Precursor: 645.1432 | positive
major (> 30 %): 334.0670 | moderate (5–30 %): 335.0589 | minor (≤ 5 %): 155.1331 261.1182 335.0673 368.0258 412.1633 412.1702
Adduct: [2M+Na]+
Neutral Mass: 311.0769
Formula: C15H12F3NO3
Instrument: Bruker timsTOF Pro 2
Collision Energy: stepped 20/40/60 eV
Ccs: 236.3
